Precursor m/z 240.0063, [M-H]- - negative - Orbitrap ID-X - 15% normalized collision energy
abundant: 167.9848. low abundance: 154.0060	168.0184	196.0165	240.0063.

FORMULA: C10H8ClNO4
SMILES: c1(=O)oc2cc(Cl)ccc2n1CCC(=O)O
